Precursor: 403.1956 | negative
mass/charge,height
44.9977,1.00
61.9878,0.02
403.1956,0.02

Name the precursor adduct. [M+HCOO]-. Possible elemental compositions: C13H32FN4O2PS (+1.8 ppm), C17H25F3N4O (-1.8 ppm), C13H31ClN4O5 (-2.5 ppm), C14H26N6O5 (+2.6 ppm); 22 CHNOPSFCl formulas within 5 ppm. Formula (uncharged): C17H25F3N4O. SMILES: CC(CN1CCN(C)CC1)NC(=O)NCc1cccc(C(F)(F)F)c1. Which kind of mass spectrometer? Orbitrap ID-X. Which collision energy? merged NCE 15/20/60.
